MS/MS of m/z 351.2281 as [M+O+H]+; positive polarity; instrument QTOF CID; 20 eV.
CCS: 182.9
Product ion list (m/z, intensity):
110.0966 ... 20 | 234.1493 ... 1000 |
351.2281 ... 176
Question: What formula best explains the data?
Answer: C19H30N2O3
Question: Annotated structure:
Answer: COc1cccc(OCCNC2CCCC2N2CCC(OC)C2)c1
Question: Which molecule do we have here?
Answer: (1R,2S)-N-[2-(3-methoxyphenoxy)ethyl]-2-(3-methoxypyrrolidin-1-yl)cyclopentan-1-amine
